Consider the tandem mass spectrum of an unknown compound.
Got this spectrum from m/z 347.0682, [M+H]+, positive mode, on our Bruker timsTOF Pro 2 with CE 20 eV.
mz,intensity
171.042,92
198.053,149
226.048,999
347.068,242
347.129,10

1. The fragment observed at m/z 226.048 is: C11H7F3NO+
2. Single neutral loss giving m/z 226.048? C3H7NO2S
3. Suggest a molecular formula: C14H13F3N2O3S
4. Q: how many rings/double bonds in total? 8
5. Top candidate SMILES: O=S1(=O)CCCN1Cc1coc(-c2ccc(C(F)(F)F)cc2)n1
